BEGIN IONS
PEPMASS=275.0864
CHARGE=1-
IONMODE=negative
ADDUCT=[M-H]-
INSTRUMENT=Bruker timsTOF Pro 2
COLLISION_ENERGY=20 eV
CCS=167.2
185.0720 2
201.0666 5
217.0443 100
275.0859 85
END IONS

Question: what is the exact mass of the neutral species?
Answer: 276.0932
Question: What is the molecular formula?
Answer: C14H16N2O2S
Question: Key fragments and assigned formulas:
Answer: 217.0443 C11H9N2OS-
Question: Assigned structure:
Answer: Cc1c(-c2ccccc2)[nH]c(SCCCO)nc1=O
Question: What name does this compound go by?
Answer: 2-[(3-hydroxypropyl)sulfanyl]-5-methyl-6-phenyl-1,4-dihydropyrimidin-4-one
